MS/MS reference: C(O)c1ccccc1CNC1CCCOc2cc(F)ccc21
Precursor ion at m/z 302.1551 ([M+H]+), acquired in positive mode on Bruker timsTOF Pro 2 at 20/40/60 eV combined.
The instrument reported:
165.071 999 C10H10FO+
150.048 41 C9H7FO+
138.092 88 C8H12NO+
137.076 109 C9H10F+
125.040 274 C7H6FO+
120.081 97 C8H10N+
117.070 38 C9H9+
115.055 38 C9H7+
109.045 462 C7H6F+
97.045 33 C6H6F+
93.070 37 C7H9+
91.054 34 C7H7+
77.039 32 C6H5+
